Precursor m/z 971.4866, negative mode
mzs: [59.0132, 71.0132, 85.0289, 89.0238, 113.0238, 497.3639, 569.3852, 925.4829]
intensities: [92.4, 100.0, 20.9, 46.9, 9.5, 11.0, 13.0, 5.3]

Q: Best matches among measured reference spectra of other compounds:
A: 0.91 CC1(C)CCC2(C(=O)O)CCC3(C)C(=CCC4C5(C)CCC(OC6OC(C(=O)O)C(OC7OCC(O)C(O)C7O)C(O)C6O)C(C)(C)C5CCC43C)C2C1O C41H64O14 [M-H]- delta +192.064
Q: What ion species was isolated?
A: [M+HCOO]-
Q: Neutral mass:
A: 926.4875
Q: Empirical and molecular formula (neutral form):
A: C47H74O18
Q: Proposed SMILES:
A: CC1(C)CCC2(C(=O)O)CCC3(C)C(=CCC4C5(C)CCC(OC6OC(C(=O)OC7OC(CO)C(O)C(O)C7O)C(OC7OC(CO)C(O)C7O)C(O)C6O)C(C)(C)C5CCC43C)C2C1
Q: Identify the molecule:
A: Chikusetsusaponin-Ib
Q: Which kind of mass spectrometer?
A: Orbitrap ID-X
Q: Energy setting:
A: stepped or merged NCE 15/20/60
